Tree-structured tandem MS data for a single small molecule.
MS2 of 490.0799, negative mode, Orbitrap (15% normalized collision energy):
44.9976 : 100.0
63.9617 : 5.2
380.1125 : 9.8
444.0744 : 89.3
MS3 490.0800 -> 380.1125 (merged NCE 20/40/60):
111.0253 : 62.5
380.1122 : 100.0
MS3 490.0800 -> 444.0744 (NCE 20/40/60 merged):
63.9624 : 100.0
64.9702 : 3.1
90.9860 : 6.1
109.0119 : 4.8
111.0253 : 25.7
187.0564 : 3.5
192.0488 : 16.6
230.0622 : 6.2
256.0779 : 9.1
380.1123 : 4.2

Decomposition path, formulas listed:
C23H21FNO6S2- -(CH2O4S)-> C22H19FNO2S-
C23H21FNO6S2- -(CH2O2)-> C22H19FNO4S2-
Question: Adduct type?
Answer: [M+HCOO]-
Question: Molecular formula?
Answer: C22H20FNO4S2
Question: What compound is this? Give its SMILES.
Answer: O=C(c1cccc(Oc2ccc(F)cc2)c1)N1CCC(c2cccs2)S(=O)(=O)CC1
